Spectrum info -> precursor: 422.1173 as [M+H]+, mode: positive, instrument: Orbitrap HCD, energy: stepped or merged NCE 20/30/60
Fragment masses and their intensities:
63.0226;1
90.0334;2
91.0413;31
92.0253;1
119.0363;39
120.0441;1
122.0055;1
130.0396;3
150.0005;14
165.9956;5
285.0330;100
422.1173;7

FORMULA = C22H19N3O4S
GROUPS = amide, aniline nitrogen, nitrile, sulfonamide, benzene ring
SMILES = CCOc1ccccc1NC(=O)c1cccc(NS(=O)(=O)c2ccc(C#N)cc2)c1
